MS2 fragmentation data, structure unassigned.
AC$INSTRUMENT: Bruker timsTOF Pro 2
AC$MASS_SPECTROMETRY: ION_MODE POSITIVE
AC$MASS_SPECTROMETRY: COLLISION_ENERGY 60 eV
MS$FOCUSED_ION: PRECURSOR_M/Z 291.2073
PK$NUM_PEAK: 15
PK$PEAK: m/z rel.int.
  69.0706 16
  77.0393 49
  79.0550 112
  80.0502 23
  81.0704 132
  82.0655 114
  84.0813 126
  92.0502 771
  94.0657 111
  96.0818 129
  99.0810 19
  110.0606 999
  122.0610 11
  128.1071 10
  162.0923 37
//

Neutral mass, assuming [M+H]+: 291.2073 - 1.0073 = 290.2000 Da.
Within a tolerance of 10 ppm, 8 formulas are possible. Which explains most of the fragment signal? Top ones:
C10H26N8S -0.3 ppm, 69%
C14H27FN2O3 -1.9 ppm, 58%
C17H26N2O2 +2.1 ppm, 100%
C12H27ClN6 +5.0 ppm, 22%
C10H23FN8O +7.4 ppm, 98%
Fragment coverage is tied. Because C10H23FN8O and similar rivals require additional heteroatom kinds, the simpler C17H26N2O2 is chosen (+2.1 ppm; RDBE 6).
Fragment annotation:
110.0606 C6H8NO+, loss of C11H19NO
96.0818 C6H10N+, loss of C11H17NO2
92.0502 C6H6N+, loss of C11H21NO2
84.0813 C5H10N+, loss of C12H17NO2; tetrahydropyridinium (piperidine type)
82.0655 C5H8N+, loss of C12H19NO2
81.0704 C6H9+, loss of C11H18N2O2
79.0550 C6H7+, loss of C11H20N2O2
These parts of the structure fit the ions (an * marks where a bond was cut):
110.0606 *Oc1cccc(C)n1
92.0502 *c1cccc(C)n1
84.0813 *C1CCN(*)CC1
82.0655 *C1CCN(*)CC1
Compound: Cc1cccc(OC2CCN(C3CCOCC3C)CC2)n1; Formula: C17H26N2O2
